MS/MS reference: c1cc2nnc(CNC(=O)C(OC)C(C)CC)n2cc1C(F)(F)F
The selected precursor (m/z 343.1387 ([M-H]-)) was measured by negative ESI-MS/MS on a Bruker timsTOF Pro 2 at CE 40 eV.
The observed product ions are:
Ion m/z = 89.015 95.006 116.025 119.005 126.010 139.011 146.016 161.032 166.023 186.029
Relative intensity = 2 13 10 20 64 11 71 6 32 100
ion = - - [C6H2N3-] - - - [C7HFN3-] - [C7H2F2N3-] [C7H3F3N3-]
